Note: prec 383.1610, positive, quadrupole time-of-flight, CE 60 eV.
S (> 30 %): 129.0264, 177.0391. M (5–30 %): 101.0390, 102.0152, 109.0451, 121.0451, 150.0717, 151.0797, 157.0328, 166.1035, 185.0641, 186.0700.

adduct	[M+H]+
precursor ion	C17H19F4N6+
diagnostic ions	109.0451 = fluorobenzyl
formula	C17H18F4N6
rdbe	10
groups	tertiary amine; aniline nitrogen; benzene ring; pyrimidine; trifluoromethyl; aryl fluoride
smiles	c1cc(F)ccc1C(CNc1cc(C)nc2nc(C(F)(F)F)nn12)N(C)C
